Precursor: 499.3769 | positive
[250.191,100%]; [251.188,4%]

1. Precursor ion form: [2M+H]+
2. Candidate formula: C14H23N3O
3. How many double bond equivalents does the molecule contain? 5
4. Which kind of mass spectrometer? Bruker timsTOF Pro 2
5. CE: 20 eV
6. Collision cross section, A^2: 226.0
